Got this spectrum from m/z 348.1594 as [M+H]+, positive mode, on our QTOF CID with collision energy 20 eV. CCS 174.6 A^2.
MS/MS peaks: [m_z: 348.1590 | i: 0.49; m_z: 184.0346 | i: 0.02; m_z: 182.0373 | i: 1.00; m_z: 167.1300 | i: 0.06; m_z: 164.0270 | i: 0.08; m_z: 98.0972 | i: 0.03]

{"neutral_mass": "347.1513", "fragments": "182.0373 C9H9ClNO+, 167.1300 C8H15N4+, 164.0270 C9H7ClN+, 98.0972 C6H12N+", "formula": "C17H22ClN5O", "groups": "amide, aniline nitrogen, benzene ring, piperidine, aryl chloride", "smiles": "CCNc1ccc(Cl)cc1C(=O)N1CCC(Cn2ccnn2)CC1"}
